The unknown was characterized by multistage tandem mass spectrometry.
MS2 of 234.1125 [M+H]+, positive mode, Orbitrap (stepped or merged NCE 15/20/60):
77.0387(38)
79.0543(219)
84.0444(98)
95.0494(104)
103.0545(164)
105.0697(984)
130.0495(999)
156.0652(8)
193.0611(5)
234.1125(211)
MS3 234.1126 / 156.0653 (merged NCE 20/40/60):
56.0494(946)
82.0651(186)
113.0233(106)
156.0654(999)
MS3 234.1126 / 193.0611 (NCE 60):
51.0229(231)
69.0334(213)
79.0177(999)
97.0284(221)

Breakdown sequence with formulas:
C13H16NO3+, minus C6H6 gives C7H10NO3+
{"formula": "C13H15NO3", "smiles": "CC(c1ccccc1)N1CC(C(=O)O)CC1=O", "name": "5-oxo-1-(1-phenylethyl)pyrrolidine-3-carboxylic acid"}
